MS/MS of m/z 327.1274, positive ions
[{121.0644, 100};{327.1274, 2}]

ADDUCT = [M+H]+
FORMULA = C17H18N4OS
FRAGMENTS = 121.0644 C8H9O+
SMILES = COc1ccc(CSc2ccc(-n3nc(C)cc3C)nn2)cc1
INSTRUMENT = Orbitrap ID-X
COLLISION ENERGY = NCE 30%
